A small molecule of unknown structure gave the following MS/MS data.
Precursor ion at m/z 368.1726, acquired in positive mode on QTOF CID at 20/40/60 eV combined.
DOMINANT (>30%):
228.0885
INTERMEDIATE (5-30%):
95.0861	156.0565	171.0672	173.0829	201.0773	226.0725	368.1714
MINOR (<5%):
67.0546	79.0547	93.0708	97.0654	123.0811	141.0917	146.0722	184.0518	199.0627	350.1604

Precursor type [M+H]+; M(neutral) = 368.1726 - 1.0073 = 367.1653 Da.
A 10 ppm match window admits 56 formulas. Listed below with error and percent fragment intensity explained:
C17H26N3O4P -2.1 ppm, 100%
C10H23FN9O3P +2.1 ppm, 100%
C19H21N5O3 +2.4 ppm, 100%
Rather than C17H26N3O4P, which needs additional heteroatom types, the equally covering C19H21N5O3 is selected (+2.4 ppm, RDBE 12).
Top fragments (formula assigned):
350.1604 C19H20N5O2+, loss of water (H2O)
228.0885 C11H10N5O+, loss of C8H12O2
226.0725 C11H8N5O+, loss of C8H14O2
141.0917 C8H13O2+, loss of C11H9N5O
123.0811 C8H11O+, loss of C11H11N5O2
95.0861 C7H11+, loss of C12H11N5O3
79.0547 C6H7+, loss of C13H15N5O3
Substructure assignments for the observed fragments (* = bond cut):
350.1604 *CCC(CC*)CCC(=O)Nc1ccc(-n2ncc3c(=O)[nH]cnc32)cc1
228.0885 *Nc1ccc(-n2ncc3c(=O)[nH]cnc32)cc1
226.0725 *Nc1ccc(-n2ncc3c(=O)[nH]cnc32)cc1
141.0917 *C(=O)CCC1CCOCC1
Candidate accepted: O=C(CCC1CCOCC1)Nc1ccc(-n2ncc3c(=O)[nH]cnc32)cc1, C19H21N5O3.
